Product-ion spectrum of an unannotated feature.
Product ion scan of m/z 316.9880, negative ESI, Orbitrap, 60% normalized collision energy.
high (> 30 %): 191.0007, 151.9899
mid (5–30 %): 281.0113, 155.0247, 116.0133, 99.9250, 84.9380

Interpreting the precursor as [M-H]- gives M = 316.9880 + 1.0073, i.e. 317.9953 Da.
Note: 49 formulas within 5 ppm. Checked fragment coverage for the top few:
C14H8ClN2O3P -2.6 ppm, 88%
C15H8Cl2N2O2 -3.2 ppm, 88%
C6H10Cl2FN6O2P -3.5 ppm, 88%
Equal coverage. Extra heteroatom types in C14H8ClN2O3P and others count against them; C15H8Cl2N2O2 stands (-3.2 ppm, RDBE 12).
The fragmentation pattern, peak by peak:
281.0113 C15H6ClN2O2-, loss of hydrogen chloride (ClH)
151.9899 C7H3ClNO-, loss of C8H4ClNO
116.0133 C7H2NO-, loss of C8H5Cl2NO
This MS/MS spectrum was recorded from Clc1ccc2oc(Cc3nc4cc(Cl)ccc4o3)nc2c1, which has the formula C15H8Cl2N2O2.
